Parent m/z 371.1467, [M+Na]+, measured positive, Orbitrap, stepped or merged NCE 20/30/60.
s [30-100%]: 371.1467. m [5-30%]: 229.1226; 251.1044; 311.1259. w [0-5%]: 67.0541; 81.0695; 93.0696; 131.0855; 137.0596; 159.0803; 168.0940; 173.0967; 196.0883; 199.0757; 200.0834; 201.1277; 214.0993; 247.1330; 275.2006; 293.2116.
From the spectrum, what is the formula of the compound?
C19H24O6
What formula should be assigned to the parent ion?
C19H24NaO6+
Ring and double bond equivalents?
8
Which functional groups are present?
ester, ketone, furan
Structure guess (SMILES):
CC(=O)OC1CCC(C)C2(C)C(OC(C)=O)c3c(C)coc3C(=O)C12
